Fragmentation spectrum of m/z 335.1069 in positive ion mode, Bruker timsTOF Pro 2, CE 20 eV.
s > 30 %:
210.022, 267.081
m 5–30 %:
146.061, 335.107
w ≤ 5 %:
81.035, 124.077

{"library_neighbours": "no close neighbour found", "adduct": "[M+H]+", "candidate_formulas": "C16H18N2O4S (+2.7 ppm), C11H19ClN6O2S (+5.2 ppm), C16H19ClN4S (-6.8 ppm), C21H18O2S (-9.4 ppm); 90 CHNOPSFCl formulas within 10 ppm", "formula": "C16H18N2O4S", "smiles": "N1CCc2ccc(S(=O)(=O)N(CC)Cc3ccoc3)cc2C1=O"}
